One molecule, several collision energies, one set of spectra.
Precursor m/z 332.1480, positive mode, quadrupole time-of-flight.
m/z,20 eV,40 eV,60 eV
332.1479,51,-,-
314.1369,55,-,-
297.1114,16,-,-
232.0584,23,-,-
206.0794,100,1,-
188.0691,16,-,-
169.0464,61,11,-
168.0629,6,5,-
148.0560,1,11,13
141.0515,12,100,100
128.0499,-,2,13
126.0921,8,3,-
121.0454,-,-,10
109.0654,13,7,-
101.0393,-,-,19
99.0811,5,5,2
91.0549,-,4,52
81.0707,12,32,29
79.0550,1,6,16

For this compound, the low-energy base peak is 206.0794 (C9H11F3NO+) and the high-energy base peak is 141.0515 (C8H7F2+).
Q: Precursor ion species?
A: [M+H]+
Q: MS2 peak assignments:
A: 314.1369 C16H19F3NO2+; 297.1114 C16H16F3O2+; 232.0584 C10H9F3NO2+; 206.0794 C9H11F3NO+; 188.0691 C9H9F3N+; 169.0464 C9H7F2O+; 141.0515 C8H7F2+; 128.0499 C9H6N+
Q: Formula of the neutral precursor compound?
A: C16H20F3NO3
Q: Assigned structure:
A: O=C(NC(CO)c1ccccc1C(F)(F)F)C1(O)CCCCC1
Q: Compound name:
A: 1-hydroxy-N-{2-hydroxy-1-[2-(trifluoromethyl)phenyl]ethyl}cyclohexane-1-carboxamide
